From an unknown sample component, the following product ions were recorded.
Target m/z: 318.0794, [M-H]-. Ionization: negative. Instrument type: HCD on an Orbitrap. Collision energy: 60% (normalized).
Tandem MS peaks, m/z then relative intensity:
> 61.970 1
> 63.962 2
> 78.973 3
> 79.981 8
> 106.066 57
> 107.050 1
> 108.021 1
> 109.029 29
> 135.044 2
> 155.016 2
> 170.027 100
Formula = C16H17NO4S
Groups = sulfonamide; benzene ring
Smiles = Cc1ccc(S(=O)(=O)NCC2COc3ccccc3O2)cc1
